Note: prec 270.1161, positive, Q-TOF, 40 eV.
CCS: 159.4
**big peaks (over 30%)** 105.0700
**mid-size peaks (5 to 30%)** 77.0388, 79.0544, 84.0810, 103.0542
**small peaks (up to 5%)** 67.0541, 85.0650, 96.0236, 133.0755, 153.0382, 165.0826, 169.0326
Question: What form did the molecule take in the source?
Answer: [M+H]+
Question: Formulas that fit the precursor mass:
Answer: C13H19NO3S (+1.0 ppm), C13H17ClFN3 (-2.5 ppm), C10H20FNO4S (-3.3 ppm), C9H18F2N3O2P (-6.1 ppm), C10H21Cl2N3O (+9.9 ppm); 17 CHNOPSFCl formulas within 10 ppm
Question: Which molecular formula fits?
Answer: C13H19NO3S
Question: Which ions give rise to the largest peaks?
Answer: 105.0700 C8H9+; 103.0542 C8H7+; 77.0388 C6H5+
Question: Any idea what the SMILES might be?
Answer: Cc1ccc(S(=O)(=O)NCC2CCCO2)cc1C
